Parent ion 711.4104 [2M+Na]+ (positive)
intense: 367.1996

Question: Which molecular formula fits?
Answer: C20H28N2O3
Question: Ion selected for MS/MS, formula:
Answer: C40H56N4NaO6+
Question: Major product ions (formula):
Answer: 367.1996 C20H28N2NaO3+
Question: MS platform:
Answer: Bruker timsTOF Pro 2
Question: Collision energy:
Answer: 40 eV
Question: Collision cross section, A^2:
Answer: 256.4
